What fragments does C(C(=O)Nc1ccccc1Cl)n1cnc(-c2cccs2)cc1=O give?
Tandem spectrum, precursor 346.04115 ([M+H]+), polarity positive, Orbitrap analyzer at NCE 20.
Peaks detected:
- Strong: 219.02239 346.04071
- Medium: 179.02743 209.03804
- Weak: 98.09620
